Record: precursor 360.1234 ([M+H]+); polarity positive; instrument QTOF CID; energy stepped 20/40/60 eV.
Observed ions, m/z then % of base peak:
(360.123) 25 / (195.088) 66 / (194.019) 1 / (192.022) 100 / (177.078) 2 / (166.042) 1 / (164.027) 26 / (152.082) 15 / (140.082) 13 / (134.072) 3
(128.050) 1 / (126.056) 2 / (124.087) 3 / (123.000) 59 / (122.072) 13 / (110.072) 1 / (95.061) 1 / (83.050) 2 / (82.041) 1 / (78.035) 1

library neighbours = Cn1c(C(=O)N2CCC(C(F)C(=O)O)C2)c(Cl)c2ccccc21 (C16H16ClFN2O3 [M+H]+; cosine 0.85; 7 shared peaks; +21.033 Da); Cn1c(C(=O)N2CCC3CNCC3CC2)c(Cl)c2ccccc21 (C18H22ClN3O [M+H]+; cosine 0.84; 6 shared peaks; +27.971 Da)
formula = C17H18ClN5O2
rdbe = 11
name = 3-chloro-1-methyl-N-{[(2S,3S)-2-(1H-1,2,4-triazol-5-yl)oxolan-3-yl]methyl}-1H-indole-2-carboxamide
smiles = Cn1c(C(=O)NCC2CCOC2c2ncn[nH]2)c(Cl)c2ccccc21
